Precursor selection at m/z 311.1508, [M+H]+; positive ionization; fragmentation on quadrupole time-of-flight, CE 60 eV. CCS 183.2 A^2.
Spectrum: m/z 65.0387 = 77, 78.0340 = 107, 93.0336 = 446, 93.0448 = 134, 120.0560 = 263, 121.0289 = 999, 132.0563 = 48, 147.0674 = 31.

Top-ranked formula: C17H18N4O2. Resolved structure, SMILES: CCCOc1ccc(C(=O)NCc2nnc3ccccn23)cc1. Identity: 4-propoxy-N-({[1,2,4]triazolo[4,3-a]pyridin-3-yl}methyl)benzamide.
